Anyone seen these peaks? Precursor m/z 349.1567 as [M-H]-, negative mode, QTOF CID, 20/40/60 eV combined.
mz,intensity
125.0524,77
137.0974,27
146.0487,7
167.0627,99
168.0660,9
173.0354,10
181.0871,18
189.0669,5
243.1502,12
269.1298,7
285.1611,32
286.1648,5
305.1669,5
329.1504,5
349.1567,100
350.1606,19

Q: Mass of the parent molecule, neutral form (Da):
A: 350.1642
Q: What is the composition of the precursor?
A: C18H22FN2O4-
Q: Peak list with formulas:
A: 285.1611 C17H21N2O2-, 167.0627 C8H8FN2O-, 125.0524 C6H6FN2-
Q: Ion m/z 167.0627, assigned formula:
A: C8H8FN2O-
Q: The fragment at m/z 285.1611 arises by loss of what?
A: CHFO2
Q: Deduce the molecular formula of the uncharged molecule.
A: C18H23FN2O4
Q: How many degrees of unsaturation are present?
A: 8
Q: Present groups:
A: carboxylic acid; amide; benzene ring; aryl fluoride
Q: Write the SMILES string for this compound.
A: CC(=O)Nc1ccc(F)c(NC(=O)CC2(CC(=O)O)CCCCC2)c1
